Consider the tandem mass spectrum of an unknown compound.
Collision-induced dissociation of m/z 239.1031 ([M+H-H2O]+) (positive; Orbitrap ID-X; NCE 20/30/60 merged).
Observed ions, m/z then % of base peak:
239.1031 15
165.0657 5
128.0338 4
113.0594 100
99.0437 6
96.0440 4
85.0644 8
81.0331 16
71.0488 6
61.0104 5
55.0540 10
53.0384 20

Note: [M+H-H2O]+ assumed; M = 239.1031 + 17.0033 = 256.1064 Da.
The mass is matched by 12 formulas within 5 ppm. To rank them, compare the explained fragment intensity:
C11H16N2O5 +1.8 ppm, 97%
C8H17FN2O6 -2.6 ppm, 82%
C9H21O6P -4.6 ppm, 82%
Under C11H16N2O5, m/z 165.0657 reads as C8H9N2O2+; under C9H21O6P it has no valid formula.
Final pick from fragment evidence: C11H16N2O5, at +1.8 ppm, RDBE 5.
Product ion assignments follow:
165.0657 C8H9N2O2+, loss of C3H6O2
113.0594 C6H9O2+, loss of C5H6N2O2
99.0437 C5H7O2+, loss of C6H8N2O2
96.0440 C5H6NO+, loss of C6H9NO3
85.0644 C5H9O+, loss of C6H6N2O3
81.0331 C5H5O+, loss of C6H10N2O3
71.0488 C4H7O+, loss of C7H8N2O3
55.0540 C4H7+, loss of C7H8N2O4
53.0384 C4H5+, loss of C7H10N2O4
Conclusion: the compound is COCC(C)(CC(=O)O)NC(=O)c1cc(C)on1, formula C11H16N2O5.
